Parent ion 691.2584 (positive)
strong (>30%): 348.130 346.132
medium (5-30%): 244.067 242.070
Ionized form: [2M+H]+. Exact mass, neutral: 345.1244. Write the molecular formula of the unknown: C18H20ClN3O2. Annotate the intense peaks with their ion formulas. 346.132 C18H21ClN3O2+; 242.070 C10H13ClN3O2+. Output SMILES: CC(=O)Nc1ccc(NCC(=O)NC(C)c2ccccc2)c(Cl)c1. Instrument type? Bruker timsTOF Pro 2. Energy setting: 20 eV. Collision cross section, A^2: 254.7.
